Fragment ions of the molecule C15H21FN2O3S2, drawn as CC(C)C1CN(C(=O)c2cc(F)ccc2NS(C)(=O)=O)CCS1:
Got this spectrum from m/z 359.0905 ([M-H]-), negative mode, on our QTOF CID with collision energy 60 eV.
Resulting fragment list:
ProductMz: 90.035; 95.031; 110.042; 161.052; 163.031; 179.063; 203.097; 221.109
height: 6; 6; 100; 6; 19; 11; 3; 7
annotation: C6H4N-; C6H4F-; C6H5FN-; C9H6FN2-; C8H4FN2O-; C9H8FN2O-; C12H12FN2-; C12H14FN2O-
CCS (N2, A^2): 176.1
